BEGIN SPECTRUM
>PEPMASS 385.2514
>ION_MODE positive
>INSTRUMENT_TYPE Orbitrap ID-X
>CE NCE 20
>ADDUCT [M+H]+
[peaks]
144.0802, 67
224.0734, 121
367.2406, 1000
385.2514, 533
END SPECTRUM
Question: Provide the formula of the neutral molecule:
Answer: C20H36N2O3S
Question: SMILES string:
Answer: CCCCCCCN(CC)CCCC(O)c1ccc(NS(C)(=O)=O)cc1
Question: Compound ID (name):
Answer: Ibutilide
